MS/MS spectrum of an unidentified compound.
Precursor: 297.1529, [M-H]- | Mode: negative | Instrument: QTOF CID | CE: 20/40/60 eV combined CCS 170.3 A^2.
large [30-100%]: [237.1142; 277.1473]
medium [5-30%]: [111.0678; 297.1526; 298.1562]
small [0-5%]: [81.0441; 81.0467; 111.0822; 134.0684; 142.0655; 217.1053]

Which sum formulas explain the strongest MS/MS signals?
277.1473 C14H18FN4O-, 111.0678 C4H7N4-
What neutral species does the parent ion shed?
FH (hydrogen fluoride) to 277.1473
What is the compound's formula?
C14H20F2N4O
Double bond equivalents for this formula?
6
Compound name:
N-[(4-cyclopropyl-5-methyl-4H-1,2,4-triazol-3-yl)methyl]-4,4-difluorocyclohexane-1-carboxamide
Putative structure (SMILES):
Cc1nnc(CNC(=O)C2CCC(F)(F)CC2)n1C1CC1
